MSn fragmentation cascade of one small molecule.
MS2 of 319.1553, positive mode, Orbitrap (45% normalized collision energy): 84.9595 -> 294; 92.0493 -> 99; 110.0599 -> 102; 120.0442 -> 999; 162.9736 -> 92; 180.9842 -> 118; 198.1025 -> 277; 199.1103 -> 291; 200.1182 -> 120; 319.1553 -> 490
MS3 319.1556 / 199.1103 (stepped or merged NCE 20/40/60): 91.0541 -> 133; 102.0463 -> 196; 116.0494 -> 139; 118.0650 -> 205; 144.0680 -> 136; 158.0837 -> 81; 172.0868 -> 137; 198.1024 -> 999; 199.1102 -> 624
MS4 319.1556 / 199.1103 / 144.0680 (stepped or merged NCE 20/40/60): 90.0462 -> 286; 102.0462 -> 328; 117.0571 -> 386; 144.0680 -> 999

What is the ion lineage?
C19H19N4O+, minus C7H6NO gives C12H13N3+, minus C3H5N gives C9H8N2+
1. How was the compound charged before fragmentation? [M+H]+
2. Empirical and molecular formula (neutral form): C19H18N4O
3. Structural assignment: Cc1ccc(C(=O)N2CCCn3cc(-c4ccccc4)nc32)cn1
4. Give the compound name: 2-METHYL-5-{2-PHENYL-5H,6H,7H,8H-IMIDAZO[1,2-A]PYRIMIDINE-8-CARBONYL}PYRIDINE
